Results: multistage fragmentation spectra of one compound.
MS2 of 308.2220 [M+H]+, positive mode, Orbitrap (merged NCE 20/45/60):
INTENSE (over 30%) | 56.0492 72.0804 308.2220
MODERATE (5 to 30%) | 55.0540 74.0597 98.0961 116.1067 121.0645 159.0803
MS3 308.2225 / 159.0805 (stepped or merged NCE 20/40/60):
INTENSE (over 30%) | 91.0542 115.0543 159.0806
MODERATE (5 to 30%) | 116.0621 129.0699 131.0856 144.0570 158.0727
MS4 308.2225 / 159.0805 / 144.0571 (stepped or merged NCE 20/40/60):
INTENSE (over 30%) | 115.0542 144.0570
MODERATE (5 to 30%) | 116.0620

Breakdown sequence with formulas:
C18H30NO3+, minus C7H19NO2 gives C11H11O+, minus CH3 gives C10H8O+
Formula	C18H29NO3
Name	Levobetaxolol
Smiles	CC(C)NCC(O)COc1ccc(CCOCC2CC2)cc1
